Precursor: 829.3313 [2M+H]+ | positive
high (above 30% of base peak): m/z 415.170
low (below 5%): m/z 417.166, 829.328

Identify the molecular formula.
C22H26N2O4S
MS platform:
Bruker timsTOF Pro 2
Energy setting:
20 eV
Collision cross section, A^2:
275.9
